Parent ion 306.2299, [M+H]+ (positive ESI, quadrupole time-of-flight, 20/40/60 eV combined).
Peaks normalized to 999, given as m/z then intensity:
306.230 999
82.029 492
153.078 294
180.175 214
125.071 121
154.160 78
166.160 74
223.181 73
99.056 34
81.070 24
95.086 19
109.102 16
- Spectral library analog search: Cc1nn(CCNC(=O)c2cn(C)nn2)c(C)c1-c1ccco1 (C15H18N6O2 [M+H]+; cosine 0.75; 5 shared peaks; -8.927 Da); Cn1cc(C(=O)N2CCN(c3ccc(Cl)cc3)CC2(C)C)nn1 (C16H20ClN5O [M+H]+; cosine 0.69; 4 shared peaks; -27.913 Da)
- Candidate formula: C16H27N5O
- Annotate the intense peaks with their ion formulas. 180.175 C12H22N+, 154.160 C10H20N+, 153.078 C6H9N4O+, 125.071 C6H9N2O+, 82.029 C4H4NO+
- Substructures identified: amide; tertiary amine; piperidine
- Proper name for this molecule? N-(2-{3-azaspiro[5.5]undecan-3-yl}ethyl)-1-methyl-1H-1,2,3-triazole-4-carboxamide
- Annotated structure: Cn1cc(C(=O)NCCN2CCC3(CCCCC3)CC2)nn1
